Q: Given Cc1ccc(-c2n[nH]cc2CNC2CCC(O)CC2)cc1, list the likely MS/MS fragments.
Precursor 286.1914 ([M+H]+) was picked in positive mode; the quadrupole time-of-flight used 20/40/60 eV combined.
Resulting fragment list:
91.0544/0.07 C7H7+
103.0545/0.03
115.0544/0.06
117.0707/0.07
127.0550/0.09
130.0653/0.08
131.0737/0.03
142.0652/0.02 C10H8N+
143.0727/0.04
144.0811/0.20
154.0651/0.13 C11H8N+
156.0685/0.06 C10H8N2+
171.0921/1.00 C11H11N2+
Collision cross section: 169.5
